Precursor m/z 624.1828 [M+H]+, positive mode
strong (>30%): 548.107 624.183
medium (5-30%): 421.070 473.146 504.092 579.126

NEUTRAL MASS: 623.1762
CANDIDATE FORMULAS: C22H36ClF6NO8S (+0.1 ppm), C29H27F2N7O5S (-1.2 ppm), C31H29F3N5O2PS (+3.8 ppm); 425 CHNOPSFCl formulas within 5 ppm
FORMULA: C29H27F2N7O5S
PRECURSOR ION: C29H28F2N7O5S+
FRAGMENTS: 579.126 C27H21F2N6O5S+
NEUTRAL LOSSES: C2H7N (dimethylamine or ethylamine) to 579.126
CLASS: N-phenylureas
SMILES: CONC(=O)Nc1ccc(-c2sc3c(c2CN(C)C)c(=O)n(-c2ccc(OC)nn2)c(=O)n3Cc2c(F)cccc2F)cc1
NAME: Relugolix
INSTRUMENT: Orbitrap ID-X
COLLISION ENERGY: NCE 20%
